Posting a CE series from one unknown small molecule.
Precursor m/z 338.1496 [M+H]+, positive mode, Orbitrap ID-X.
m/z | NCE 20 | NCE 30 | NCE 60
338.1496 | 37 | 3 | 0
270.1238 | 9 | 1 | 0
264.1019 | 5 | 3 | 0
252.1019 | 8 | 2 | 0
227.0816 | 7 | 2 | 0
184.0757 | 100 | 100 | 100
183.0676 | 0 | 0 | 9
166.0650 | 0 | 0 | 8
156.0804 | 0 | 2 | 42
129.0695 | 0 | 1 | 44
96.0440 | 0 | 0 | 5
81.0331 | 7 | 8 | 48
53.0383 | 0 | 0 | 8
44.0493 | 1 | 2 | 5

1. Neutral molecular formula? C19H19N3O3
2. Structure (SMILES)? c1ccccc1Oc1ncccc1CN(C)C(=O)NCc1ccco1
3. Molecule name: 3-[(FURAN-2-YL)METHYL]-1-METHYL-1-[(2-PHENOXYPYRIDIN-3-YL)METHYL]UREA
